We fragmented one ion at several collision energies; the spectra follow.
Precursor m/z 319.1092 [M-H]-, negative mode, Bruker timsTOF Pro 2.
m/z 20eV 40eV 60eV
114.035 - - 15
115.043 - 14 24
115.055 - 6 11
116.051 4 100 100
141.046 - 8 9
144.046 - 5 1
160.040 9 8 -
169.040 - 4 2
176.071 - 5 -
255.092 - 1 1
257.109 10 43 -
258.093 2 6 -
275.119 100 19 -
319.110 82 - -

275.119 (C18H15N2O-) rules the low-energy spectrum, and 116.051 (C8H6N-) rules the high-energy one.
1. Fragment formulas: 275.119 C18H15N2O-, 257.109 C18H13N2-, 116.051 C8H6N-, 115.055 C9H7-, 115.043 C8H5N-, 114.035 C8H4N-
2. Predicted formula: C19H16N2O3
3. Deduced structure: O=C(O)C1Cc2ccccc2CN1C(=O)c1cccc2cc[nH]c12
